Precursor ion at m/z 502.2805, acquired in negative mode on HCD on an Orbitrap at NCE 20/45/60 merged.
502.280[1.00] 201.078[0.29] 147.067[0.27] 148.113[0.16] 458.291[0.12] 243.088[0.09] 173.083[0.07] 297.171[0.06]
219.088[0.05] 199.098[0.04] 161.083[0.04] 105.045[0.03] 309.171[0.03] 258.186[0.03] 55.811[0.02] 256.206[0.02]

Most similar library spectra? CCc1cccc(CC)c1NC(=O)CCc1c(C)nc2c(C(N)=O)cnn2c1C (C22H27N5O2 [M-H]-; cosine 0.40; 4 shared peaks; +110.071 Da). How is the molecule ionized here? [M-H]-. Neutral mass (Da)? 503.2896. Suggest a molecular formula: C29H37N5O3. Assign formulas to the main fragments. 458.291 C28H36N5O-; 243.088 C12H11N4O2-; 201.078 C10H9N4O-; 148.113 C10H14N-; 147.067 C7H7N4-. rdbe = 14. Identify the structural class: Triazolopyrimidines. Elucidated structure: CCc1cc(CCC2(C3CCCC3)CC(O)=C(Cc3nc4nc(C)cc(C)n4n3)C(=O)O2)cc(CC)n1. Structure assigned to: Filibuvir.
